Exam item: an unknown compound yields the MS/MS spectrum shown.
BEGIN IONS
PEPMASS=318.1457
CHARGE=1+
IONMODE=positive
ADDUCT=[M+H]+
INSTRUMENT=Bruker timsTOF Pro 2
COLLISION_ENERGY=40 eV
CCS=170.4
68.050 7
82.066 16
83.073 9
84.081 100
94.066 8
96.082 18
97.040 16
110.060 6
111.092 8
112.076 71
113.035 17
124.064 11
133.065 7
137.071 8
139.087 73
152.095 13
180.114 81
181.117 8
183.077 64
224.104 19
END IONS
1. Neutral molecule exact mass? 317.1376
2. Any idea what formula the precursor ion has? C16H20N3O4+
3. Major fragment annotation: 224.104 C10H14N3O3+, 183.077 C8H11N2O3+, 180.114 C9H14N3O+, 112.076 C6H10NO+, 84.081 C5H10N+
4. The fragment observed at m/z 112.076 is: C6H10NO+
5. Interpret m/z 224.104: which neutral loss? C6H6O
6. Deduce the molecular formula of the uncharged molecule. C16H19N3O4
7. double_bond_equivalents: 9
8. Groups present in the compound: amide; benzene ring; pyrrolidine
9. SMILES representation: Cc1nn(CC(=O)N2CCCC2COc2ccccc2)c(=O)o1
